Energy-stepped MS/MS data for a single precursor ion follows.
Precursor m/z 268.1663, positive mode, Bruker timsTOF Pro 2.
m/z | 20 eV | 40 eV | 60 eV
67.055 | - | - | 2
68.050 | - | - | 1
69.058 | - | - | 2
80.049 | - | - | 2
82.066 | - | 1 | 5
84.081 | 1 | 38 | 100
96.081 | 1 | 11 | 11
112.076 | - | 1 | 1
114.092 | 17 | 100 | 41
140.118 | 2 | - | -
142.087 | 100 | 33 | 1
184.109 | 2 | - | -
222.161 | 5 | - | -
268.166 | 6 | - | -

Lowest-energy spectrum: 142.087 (C7H12NO2+) on top. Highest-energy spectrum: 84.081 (C5H10N+) on top.
Q: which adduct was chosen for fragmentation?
[M+H]+
What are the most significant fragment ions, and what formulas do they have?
142.087 C7H12NO2+, 114.092 C6H12NO+, 96.081 C6H10N+, 84.081 C5H10N+
Give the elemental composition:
C13H21N3O3
Putative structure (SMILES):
CCCCc1nc(CN2CCCCC2C(=O)O)no1
